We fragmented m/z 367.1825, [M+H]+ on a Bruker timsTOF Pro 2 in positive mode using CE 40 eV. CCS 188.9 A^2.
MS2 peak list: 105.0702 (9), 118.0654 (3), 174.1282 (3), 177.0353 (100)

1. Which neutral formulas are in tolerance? C22H23FN2O2 (+2.4 ppm), C14H22N8O4 (-3.2 ppm), C17H26N4O3S (+7.3 ppm); 60 CHNOPSFCl formulas within 10 ppm
2. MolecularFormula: C22H23FN2O2
3. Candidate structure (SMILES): Cc1c(C(=O)NCc2ccccc2CN2CCCC2)oc2ccc(F)cc12
